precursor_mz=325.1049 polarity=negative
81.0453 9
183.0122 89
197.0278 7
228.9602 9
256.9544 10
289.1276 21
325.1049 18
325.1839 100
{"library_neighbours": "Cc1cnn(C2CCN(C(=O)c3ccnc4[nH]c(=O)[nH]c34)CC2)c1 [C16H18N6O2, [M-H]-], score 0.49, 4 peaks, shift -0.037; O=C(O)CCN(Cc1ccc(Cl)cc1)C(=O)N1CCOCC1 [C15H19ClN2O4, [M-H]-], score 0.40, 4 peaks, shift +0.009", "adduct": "[M+Cl]-", "candidate_formulas": "C12H17F3N4O (+0.2 ppm), C10H14N10O (+1.0 ppm), C9H18F4N4O2 (-3.8 ppm), C15H16F2N4 (+4.1 ppm), C8H19N8O2P (-4.7 ppm); 11 CHNOPSFCl formulas within 5 ppm", "formula": "C12H17F3N4O", "fragments": "289.1276 C12H16F3N4O-; 81.0453 C4H5N2-", "smiles": "Cc1cc(C(=O)NCC2CCN(CC(F)(F)F)C2)n[nH]1", "instrument": "Orbitrap ID-X", "collision_energy": "NCE 15/20/60 merged"}
